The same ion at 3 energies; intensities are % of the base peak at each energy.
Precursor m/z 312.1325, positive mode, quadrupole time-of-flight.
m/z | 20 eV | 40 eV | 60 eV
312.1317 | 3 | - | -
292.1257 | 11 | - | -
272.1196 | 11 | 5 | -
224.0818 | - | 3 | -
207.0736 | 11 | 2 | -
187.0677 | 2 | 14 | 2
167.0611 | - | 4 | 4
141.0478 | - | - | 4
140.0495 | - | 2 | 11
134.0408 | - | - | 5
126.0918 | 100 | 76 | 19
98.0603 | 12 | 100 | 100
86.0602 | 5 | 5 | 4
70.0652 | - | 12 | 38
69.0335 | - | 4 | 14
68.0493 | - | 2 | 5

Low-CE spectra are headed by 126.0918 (C7H12NO+); high-CE spectra are headed by 98.0603 (C5H8NO+).
{"adduct": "[M+H]+", "fragments": "292.1257 C15H16F2N3O+, 272.1196 C15H15FN3O+, 140.0495 C10H6N+, 126.0918 C7H12NO+, 98.0603 C5H8NO+, 70.0652 C4H8N+, 69.0335 C4H5O+", "formula": "C15H16F3N3O", "smiles": "N#Cc1ccc(C(F)(F)F)c(NCCCN2CCCC2=O)c1"}
